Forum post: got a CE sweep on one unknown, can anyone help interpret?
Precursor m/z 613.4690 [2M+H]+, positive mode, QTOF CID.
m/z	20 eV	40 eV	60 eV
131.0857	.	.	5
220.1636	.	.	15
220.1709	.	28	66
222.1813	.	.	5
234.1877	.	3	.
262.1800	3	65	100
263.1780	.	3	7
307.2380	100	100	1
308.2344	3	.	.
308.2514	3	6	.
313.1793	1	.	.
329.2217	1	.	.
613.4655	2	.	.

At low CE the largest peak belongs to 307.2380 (C18H31N2O2+); by high CE, 262.1800 (C16H24NO2+) is largest.
Write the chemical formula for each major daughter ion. 307.2380 C18H31N2O2+, 262.1800 C16H24NO2+, 220.1709 C14H22NO+
Neutral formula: C18H30N2O2
In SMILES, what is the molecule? CCNC(=O)CC12CC3CC(C1)CC(CC(=O)NCC)(C3)C2
